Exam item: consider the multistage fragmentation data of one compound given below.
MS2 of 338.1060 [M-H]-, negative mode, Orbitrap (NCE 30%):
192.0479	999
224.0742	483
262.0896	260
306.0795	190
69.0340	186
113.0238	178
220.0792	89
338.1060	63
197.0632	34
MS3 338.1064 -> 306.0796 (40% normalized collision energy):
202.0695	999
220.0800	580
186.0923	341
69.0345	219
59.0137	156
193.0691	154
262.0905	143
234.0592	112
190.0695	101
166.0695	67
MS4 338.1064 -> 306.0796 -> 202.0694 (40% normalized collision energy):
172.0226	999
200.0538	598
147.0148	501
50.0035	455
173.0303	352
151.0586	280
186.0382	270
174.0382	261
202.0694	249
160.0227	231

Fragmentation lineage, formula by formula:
C16H20NO5S- -(CH4O)-> C15H16NO4S- -(C3H4O4)-> C12H12NS-
Formula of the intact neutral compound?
C16H21NO5S
Assigned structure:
COC(=O)c1c(NC(=O)CCCC(=O)O)sc2c1CCCCC2
